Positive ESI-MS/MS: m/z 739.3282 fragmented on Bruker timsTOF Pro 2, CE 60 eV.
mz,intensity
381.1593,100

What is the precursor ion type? [2M+Na]+
Formula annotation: C20H23FN2O3
Any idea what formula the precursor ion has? C40H46F2N4NaO6+
